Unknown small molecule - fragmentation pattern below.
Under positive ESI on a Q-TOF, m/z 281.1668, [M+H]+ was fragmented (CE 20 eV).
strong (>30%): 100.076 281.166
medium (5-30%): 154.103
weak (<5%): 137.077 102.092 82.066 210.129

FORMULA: C15H21FN2O2
SMILES: Cc1cc(F)ccc1CCNC(=O)C1NCCOC1C
